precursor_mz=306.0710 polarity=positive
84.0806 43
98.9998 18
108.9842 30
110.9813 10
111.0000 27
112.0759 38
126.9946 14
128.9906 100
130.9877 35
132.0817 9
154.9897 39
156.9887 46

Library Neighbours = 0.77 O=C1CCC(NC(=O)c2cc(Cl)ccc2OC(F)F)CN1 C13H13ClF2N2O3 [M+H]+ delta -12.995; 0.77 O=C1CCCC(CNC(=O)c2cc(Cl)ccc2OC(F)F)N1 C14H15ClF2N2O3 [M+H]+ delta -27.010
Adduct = [M+H]+
Formula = C13H14ClF2NO3
Precursor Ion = C13H15ClF2NO3+
Smiles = O=C(c1cc(Cl)ccc1OC(F)F)N1CCC(O)CC1
Instrument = Bruker timsTOF Pro 2
Collision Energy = 60 eV
Ccs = 161.7
